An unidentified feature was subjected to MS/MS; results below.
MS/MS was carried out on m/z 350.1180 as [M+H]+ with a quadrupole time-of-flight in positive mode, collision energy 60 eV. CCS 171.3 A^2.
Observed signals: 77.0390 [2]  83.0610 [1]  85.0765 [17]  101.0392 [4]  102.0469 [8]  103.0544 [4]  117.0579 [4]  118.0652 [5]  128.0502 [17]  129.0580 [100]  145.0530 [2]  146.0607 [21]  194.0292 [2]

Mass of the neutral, [M+H]+ basis: 350.1180 - 1.0073 = 349.1107 Da
Accurate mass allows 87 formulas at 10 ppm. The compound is C16H19N3O4S (+3.1 ppm, 9 rings plus double bonds).
Peak-by-peak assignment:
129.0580 C9H7N+, loss of C7H13N2O4S
128.0502 C9H6N+, loss of C7H14N2O4S
85.0765 C4H9N2+, loss of C12H11NO4S
Explained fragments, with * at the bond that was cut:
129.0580 *c1cccc2cnccc12
128.0502 *c1cccc2cnccc12
85.0765 *N1CCN(*)CC1
What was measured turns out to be CC(O)C(=O)N1CCN(S(=O)(=O)c2cccc3cnccc23)CC1, i.e. C16H19N3O4S.
